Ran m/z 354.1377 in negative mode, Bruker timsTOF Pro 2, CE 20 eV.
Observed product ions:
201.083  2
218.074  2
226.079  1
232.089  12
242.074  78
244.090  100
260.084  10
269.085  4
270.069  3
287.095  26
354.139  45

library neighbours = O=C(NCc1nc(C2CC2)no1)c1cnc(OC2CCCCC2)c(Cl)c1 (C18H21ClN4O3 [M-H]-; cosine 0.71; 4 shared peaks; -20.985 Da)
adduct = [M-H]-
formula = C18H18FN5O2
fragments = 244.090 C13H11FN3O-, 232.089 C12H11FN3O-
smiles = Cc1nn(-c2ccc(F)cc2)c(C)c1C(=O)NCc1nc(C2CC2)no1
